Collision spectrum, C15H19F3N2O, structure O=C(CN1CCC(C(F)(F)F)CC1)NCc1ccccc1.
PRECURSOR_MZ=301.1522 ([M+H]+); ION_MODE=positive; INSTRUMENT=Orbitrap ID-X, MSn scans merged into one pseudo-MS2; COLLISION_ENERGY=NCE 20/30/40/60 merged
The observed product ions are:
44.0494 4 C2H6N+
59.0291 3 C3H4F+
70.0650 3 C4H8N+
77.0196 11 C3H3F2+
79.0541 3 C6H7+
83.0290 3 C5H4F+
91.0540 3 C7H7+
95.0490 4 C6H7O+
97.0447 10 C6H6F+
103.0352 4 C5H5F2+
166.0837 100 C7H11F3N+
301.1517 22 C15H20F3N2O+
